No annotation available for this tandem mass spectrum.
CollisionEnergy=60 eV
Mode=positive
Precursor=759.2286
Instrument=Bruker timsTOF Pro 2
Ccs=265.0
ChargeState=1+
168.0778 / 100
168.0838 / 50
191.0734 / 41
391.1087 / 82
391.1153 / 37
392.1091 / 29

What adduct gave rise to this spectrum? [2M+Na]+. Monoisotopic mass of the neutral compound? 368.1195. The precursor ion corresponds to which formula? C40H40N4NaO6S2+. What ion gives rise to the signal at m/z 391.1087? C20H20N2NaO3S+. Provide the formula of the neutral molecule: C20H20N2O3S. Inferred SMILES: c1cccc(C(c2ccccc2)N(C)S(=O)(=O)c2ccccc2OC)n1.
